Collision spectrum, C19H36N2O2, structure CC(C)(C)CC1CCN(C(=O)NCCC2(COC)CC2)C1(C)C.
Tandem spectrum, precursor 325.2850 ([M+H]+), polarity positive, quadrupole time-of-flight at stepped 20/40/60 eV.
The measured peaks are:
m/z 98.0972, 19%; 126.0922, 26%; 140.1078, 66%; 154.1600, 23%; 196.1705, 100%; 293.2595, 89%; 325.2850, 69%
CCS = 185.5
